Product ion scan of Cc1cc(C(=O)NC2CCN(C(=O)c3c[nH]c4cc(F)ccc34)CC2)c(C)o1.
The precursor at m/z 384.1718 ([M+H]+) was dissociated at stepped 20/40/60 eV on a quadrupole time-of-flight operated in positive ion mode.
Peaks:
strong (>30%): 123.0451 162.0360 223.1453
medium (5-30%): 134.0411 384.1732
weak (<5%): 84.0820 107.0300
